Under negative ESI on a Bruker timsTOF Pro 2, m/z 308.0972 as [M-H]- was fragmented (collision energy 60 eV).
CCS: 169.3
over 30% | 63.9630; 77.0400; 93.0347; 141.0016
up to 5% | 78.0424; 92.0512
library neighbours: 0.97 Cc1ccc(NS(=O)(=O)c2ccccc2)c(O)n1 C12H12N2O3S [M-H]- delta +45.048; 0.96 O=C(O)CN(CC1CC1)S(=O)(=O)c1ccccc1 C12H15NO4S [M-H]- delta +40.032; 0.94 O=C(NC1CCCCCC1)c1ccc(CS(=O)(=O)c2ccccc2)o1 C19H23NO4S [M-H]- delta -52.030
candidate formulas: C11H18F2N3O3P (-2.9 ppm), C15H19NO4S (+3.2 ppm), C16H12FN5O (+6.1 ppm); 40 CHNOPSFCl formulas within 10 ppm
formula: C15H19NO4S
precursor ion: C15H18NO4S-
fragments: 141.0016 C6H5O2S-; 93.0347 C6H5O-; 77.0400 C6H5-; 63.9630 O2S-
groups: carboxylic acid, sulfonamide, benzene ring, pyrrolidine
smiles: O=C(O)C1CC2CCCCC2N1S(=O)(=O)c1ccccc1
